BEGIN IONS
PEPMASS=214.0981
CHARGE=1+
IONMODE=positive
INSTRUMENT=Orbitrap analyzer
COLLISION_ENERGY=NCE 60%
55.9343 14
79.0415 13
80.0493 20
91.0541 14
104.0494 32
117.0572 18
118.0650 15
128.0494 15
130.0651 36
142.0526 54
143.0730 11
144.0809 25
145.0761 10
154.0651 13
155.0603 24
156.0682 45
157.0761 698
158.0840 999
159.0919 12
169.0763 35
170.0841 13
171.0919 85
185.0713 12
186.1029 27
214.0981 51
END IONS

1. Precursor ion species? [M+H]+
2. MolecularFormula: C12H11N3O
3. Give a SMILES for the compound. O=C1NCCc2[nH]c(-c3ccncc3)cc21
